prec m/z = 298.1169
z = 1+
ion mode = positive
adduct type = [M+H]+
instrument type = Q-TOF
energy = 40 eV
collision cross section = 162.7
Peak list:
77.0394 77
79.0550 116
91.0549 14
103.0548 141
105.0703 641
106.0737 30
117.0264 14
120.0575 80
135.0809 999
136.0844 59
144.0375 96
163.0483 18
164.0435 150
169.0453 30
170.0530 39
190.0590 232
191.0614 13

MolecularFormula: C14H14F3N3O. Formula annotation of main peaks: 190.0590 C7H7F3N3+, 135.0809 C9H11O+, 105.0703 C8H9+. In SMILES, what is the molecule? COc1ccccc1C(C)Nc1nccc(C(F)(F)F)n1.
